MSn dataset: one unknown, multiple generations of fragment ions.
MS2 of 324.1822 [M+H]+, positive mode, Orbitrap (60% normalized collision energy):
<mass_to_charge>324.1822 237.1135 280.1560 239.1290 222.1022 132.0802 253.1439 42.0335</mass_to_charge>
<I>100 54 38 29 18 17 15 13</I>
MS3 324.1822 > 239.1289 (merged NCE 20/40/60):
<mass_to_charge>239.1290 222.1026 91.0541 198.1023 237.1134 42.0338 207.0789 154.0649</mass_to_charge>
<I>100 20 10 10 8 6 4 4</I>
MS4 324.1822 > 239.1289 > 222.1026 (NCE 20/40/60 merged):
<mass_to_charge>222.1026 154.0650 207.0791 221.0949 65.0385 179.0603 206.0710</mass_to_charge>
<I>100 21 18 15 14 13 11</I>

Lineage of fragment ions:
C18H22N5O+ -(C4H7NO)-> C14H15N4+ -(H3N)-> C14H12N3+
Formula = C18H21N5O
Smiles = Cc1ccc(-n2nc3c(N4CCOCC4)nnc(C)c3c2C)cc1
